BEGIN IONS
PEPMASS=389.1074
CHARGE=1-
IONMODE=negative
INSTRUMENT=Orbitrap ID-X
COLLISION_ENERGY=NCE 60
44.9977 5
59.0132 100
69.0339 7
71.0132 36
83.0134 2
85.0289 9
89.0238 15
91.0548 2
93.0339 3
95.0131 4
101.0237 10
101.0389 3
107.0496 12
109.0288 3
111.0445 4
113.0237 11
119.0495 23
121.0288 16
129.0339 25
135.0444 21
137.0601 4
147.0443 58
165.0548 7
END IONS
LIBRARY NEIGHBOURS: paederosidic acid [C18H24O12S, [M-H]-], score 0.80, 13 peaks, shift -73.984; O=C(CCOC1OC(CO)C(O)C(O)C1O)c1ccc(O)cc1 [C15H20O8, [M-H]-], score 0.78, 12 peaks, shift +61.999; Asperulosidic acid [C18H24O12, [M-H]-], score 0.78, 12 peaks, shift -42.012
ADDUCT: [M-H]-
NEUTRAL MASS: 390.1162
CANDIDATE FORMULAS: C11H22ClF2N6O3P (-0.2 ppm), C14H23F4N2O2PS (-1.9 ppm), C10H20F6N4O3S (-3.5 ppm), C16H22O11 (-3.9 ppm), C10H21ClF2N8O2S (-4.6 ppm); 75 CHNOPSFCl formulas within 5 ppm
FORMULA: C16H22O11
CLASS: Prenol lipids
SMILES: O=C(O)C1=COC(OC2OC(CO)C(O)C(O)C2O)C2C1C=CC2(O)CO
NAME: Monotropein
REPORTED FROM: Pyrola elliptica, Galium mollugo and others
